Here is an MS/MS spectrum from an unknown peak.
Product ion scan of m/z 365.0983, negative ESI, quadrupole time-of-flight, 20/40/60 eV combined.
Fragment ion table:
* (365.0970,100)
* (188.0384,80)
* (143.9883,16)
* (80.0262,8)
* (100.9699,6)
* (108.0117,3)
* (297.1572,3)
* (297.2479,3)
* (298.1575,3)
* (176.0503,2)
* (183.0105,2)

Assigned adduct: [M-H]-. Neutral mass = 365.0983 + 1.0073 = 366.1056 Da.
10 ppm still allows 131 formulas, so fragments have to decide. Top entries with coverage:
C9H21ClF2N6O3S +0.9 ppm, 95%
C17H19FN2O4S +1.7 ppm, 93%
C12H23ClN6OS2 -2.1 ppm, 95%
Both C17H19FN2O4S and C12H23ClN6OS2 annotate the same product ions, yet the formula is C17H19FN2O4S (+1.7 ppm, RDBE 9).
Going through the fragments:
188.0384 C7H10NO3S-, loss of C10H8FNO
143.9883 C5H4O3S-, loss of C12H14FN2O
108.0117 C2H6NO2S-, loss of C15H12FNO2
80.0262 C5H4O-, loss of C12H14FN2O3S
Assign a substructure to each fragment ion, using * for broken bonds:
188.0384 *c1cc(S(=O)(=O)N(C)C)c(C)o1
143.9883 *c1cc(S(*)(=O)=O)c(C)o1
108.0117 *S(=O)(=O)N(C)C
80.0262 *c1cc(*)c(C)o1
What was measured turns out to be Cc1oc(C(=O)Nc2ccc(C3CC3)c(F)c2)cc1S(=O)(=O)N(C)C, i.e. C17H19FN2O4S.
